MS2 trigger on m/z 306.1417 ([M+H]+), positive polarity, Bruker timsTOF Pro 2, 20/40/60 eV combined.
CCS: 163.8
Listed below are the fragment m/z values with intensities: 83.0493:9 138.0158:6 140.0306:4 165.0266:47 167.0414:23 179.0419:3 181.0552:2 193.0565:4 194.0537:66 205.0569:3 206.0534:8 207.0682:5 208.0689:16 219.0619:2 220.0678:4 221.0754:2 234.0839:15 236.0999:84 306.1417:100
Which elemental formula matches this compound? C16H17F2N3O. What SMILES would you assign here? O1CCC(CN(c2cnc3cc(F)c(F)cc3n2)C2CC2)C1.
